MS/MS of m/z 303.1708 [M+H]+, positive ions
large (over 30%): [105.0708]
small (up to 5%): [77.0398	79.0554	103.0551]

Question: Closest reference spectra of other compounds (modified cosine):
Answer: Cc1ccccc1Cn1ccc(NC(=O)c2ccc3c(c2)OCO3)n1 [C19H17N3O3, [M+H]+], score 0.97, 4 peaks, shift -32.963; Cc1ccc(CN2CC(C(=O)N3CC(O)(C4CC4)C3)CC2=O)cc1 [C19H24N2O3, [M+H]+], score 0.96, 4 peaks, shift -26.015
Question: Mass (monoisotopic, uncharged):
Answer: 302.1630
Question: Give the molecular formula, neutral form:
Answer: C17H22N2O3
Question: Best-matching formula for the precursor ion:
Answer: C17H23N2O3+
Question: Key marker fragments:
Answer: 77.0398 = phenyl
Question: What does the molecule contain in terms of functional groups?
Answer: amide, lactam, benzene ring
Question: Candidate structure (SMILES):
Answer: Cc1ccc(CN2CCC(NC(=O)C3CCOC3)C2=O)cc1
Question: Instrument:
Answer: Bruker timsTOF Pro 2
Question: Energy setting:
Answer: 40 eV
Question: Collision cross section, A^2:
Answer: 174.6
